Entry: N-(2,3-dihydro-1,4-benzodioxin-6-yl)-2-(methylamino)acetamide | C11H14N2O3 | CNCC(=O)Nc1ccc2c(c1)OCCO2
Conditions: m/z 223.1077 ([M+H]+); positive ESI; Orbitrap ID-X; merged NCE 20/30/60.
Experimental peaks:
strong (>30%): 44.0495 152.0707
medium (5-30%): 96.0442 223.1082
weak (<5%): 80.0493
